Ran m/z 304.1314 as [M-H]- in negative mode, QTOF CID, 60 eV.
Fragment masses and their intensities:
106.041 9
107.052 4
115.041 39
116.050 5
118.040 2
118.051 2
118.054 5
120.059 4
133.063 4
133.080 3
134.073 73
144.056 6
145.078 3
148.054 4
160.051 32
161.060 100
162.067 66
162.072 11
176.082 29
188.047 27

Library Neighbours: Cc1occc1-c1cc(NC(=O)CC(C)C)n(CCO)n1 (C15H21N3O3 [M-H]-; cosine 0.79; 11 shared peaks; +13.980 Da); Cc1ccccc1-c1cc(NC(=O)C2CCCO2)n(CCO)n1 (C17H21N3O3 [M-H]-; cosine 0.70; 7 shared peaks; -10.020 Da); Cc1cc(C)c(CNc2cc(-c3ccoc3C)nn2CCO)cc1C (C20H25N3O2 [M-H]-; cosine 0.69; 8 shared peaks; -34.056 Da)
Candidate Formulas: C15H19N3O4 (+3.7 ppm), C15H20ClN5 (-6.7 ppm), C12H23N3O4S (-7.4 ppm); 28 CHNOPSFCl formulas within 10 ppm
Formula: C15H19N3O4
Fragments: 148.054 C7H6N3O-, 134.073 C7H8N3-, 133.080 C8H9N2-, 120.059 C6H6N3-, 118.054 C7H6N2-, 106.041 C5H4N3-
Smiles: Cc1occc1-c1cc(NC(=O)C2CCCO2)n(CCO)n1
